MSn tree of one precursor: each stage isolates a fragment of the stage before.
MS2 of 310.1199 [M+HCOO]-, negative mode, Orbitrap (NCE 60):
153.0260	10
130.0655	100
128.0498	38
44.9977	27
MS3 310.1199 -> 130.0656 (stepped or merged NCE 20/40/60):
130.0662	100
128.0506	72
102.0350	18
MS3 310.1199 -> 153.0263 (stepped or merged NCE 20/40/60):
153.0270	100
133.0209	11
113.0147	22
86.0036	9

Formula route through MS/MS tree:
C17H16N3O3- -(C8H8N2O3)-> C9H8N-
{"formula": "C16H15N3O", "smiles": "c1cc(C)c(NC(=O)C(C)c2cccc(C#N)c2)cn1"}
